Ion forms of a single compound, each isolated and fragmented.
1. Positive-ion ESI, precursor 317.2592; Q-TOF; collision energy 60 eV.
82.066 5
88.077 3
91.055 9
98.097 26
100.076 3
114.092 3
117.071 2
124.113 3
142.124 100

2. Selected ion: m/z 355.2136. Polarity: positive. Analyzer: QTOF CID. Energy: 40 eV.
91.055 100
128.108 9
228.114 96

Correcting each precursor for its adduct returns 316.2519 from 317.2592 as [M+H]+; 316.2504 from 355.2136 as [M+K]+.
formula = C20H32N2O
fragments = from the [M+H]+ precursor, 142.124 C8H16NO+; 98.097 C6H12N+; 91.055 C7H7+; 88.077 C4H10NO+; 82.066 C5H8N+
smiles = CC1(c2ccccc2)CCC(NCC2CCN(CCO)CC2)C1
